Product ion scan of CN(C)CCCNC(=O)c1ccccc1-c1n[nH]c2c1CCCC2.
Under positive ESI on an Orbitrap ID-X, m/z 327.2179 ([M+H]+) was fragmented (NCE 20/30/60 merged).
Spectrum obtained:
327.2180|62.6 [C19H27N4O+] 282.1602|31.8 [C17H20N3O+] 225.1024|100.0 [C14H13N2O+] 207.0920|41.6 [C14H11N2+] 183.0556|11.1 [C11H7N2O+] 103.1229|33.7 [C5H15N2+] 86.0963|15.0 [C5H12N+] 58.0651|9.5 [C3H8N+]
